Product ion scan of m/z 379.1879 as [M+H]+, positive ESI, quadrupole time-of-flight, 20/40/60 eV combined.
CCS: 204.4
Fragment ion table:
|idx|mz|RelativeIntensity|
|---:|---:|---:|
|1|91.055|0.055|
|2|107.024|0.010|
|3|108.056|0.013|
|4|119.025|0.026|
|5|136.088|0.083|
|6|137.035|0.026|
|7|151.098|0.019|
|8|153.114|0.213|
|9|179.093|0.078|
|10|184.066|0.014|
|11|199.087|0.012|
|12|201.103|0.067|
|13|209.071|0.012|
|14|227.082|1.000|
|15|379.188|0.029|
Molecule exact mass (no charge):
378.1804
Annotated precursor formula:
C20H23N6O2+
Dominant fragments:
227.082 C13H11N2O2+; 201.103 C12H13N2O+; 179.093 C8H11N4O+; 153.114 C7H13N4+; 136.088 C7H10N3+; 91.055 C7H7+
How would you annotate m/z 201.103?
C12H13N2O+
What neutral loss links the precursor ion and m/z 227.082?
C7H12N4
Chemical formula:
C20H22N6O2
Double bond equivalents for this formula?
13
What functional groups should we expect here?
urea; benzene ring; pyridine; piperidine
What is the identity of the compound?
N-[6-(4-methylphenoxy)pyridin-3-yl]-4-(4H-1,2,4-triazol-3-yl)piperidine-1-carboxamide
What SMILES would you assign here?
Cc1ccc(Oc2ccc(NC(=O)N3CCC(c4nnc[nH]4)CC3)cn2)cc1
